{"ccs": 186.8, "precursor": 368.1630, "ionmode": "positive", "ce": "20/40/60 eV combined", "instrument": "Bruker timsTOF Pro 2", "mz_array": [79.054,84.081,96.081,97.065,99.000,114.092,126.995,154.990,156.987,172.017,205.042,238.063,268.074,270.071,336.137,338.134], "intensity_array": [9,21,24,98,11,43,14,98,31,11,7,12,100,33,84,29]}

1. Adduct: [M+H]+
2. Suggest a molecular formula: C19H26ClNO4
3. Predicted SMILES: c1cc(Cl)cc(C(=O)NCC2(OC)CCOCC2)c1OC1CCCC1
4. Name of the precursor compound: 5-chloro-2-(cyclopentyloxy)-N-[(4-methoxyoxan-4-yl)methyl]benzamide
